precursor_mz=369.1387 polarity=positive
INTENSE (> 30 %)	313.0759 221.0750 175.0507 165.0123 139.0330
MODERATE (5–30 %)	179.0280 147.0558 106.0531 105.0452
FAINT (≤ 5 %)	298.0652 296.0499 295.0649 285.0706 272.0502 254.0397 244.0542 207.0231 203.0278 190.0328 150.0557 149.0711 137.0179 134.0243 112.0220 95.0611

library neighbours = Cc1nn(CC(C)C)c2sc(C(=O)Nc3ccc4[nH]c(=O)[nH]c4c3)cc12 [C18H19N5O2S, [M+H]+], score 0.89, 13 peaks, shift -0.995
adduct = [M+H]+
formula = C19H20N4O2S
neutral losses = C4H8 (butene) to 313.0759
smiles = Cc1nc2cc(NC(=O)c3cc4c(C)nn(CC(C)C)c4s3)ccc2o1
instrument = Bruker timsTOF Pro 2
collision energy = 40 eV
ccs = 196.4
